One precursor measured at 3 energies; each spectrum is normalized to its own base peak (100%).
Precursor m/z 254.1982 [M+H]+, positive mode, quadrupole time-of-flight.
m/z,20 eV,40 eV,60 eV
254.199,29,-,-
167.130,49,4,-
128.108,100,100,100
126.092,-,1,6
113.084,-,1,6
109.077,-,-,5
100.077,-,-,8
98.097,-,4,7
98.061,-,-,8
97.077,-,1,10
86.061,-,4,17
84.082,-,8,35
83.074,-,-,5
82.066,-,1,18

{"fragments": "167.130 C8H15N4+, 128.108 C7H14NO+, 86.061 C4H8NO+, 84.082 C5H10N+, 82.066 C5H8N+", "formula": "C12H23N5O", "smiles": "CC(CN1CCOCC1)N(C)Cc1cn(C)nn1"}
